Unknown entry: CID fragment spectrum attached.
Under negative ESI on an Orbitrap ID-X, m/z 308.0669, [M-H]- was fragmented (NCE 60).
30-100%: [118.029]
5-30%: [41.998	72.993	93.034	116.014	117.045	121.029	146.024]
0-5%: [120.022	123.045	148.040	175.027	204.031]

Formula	C16H11N3O4
Smiles	O=C(Nc1cc(-c2ccccn2)no1)c1ccc2c(c1)OCO2
Name	N-[3-(PYRIDIN-2-YL)-1,2-OXAZOL-5-YL]-2H-1,3-BENZODIOXOLE-5-CARBOXAMIDE
